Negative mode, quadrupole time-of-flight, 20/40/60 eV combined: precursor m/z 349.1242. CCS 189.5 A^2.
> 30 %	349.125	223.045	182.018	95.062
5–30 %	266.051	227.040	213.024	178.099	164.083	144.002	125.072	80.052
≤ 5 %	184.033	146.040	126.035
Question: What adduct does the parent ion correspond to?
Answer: [M-H]-
Question: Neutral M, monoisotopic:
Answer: 350.1310
Question: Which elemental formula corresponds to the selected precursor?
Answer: C17H19ClFN4O-
Question: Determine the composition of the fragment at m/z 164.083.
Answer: C8H10N3O-
Question: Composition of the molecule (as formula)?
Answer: C17H20ClFN4O
Question: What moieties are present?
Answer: amide, aniline nitrogen, benzene ring, piperazine, pyrazole, aryl fluoride, aryl chloride
Question: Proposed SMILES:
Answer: Cc1[nH]nc(C(=O)N2CCN(c3ccc(Cl)c(F)c3)CC2C)c1C
